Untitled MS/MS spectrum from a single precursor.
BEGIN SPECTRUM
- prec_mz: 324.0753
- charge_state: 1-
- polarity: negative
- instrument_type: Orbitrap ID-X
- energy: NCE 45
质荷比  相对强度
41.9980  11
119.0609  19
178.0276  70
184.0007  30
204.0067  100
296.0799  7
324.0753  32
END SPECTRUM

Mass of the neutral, [M-H]- basis: 324.0753 + 1.0073 = 325.0826 Da
Q: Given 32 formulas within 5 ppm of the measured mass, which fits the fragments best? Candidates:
C9H13F2N5O6 -2.5 ppm, 100%
C15H11F4N3O -3.8 ppm, 100%
C10H17FN3O6P -4.1 ppm, 100%
C11H17ClFN3O5 -4.6 ppm, 100%
Tie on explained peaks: C15H11F4N3O vs C9H13F2N5O6. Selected C15H11F4N3O at -3.8 ppm, RDBE 10.
Major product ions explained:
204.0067 C8H2F4NO-, loss of C7H8N2
184.0007 C8HF3NO-, loss of C7H9FN2
178.0276 C7H4F4N-, loss of C8H6N2O
119.0609 C7H7N2-, loss of C8H3F4NO
41.9980 CNO-, loss of C14H10F4N2; cyanate
Bond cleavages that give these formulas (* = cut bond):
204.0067 *C(=O)Nc1ccc(F)c(C(F)(F)F)c1
178.0276 *Nc1ccc(F)c(C(F)(F)F)c1
119.0609 *c1cc(C2CC2)ncn1
Verdict: O=C(Nc1ccc(F)c(C(F)(F)F)c1)c1cc(C2CC2)ncn1 (formula C15H11F4N3O).
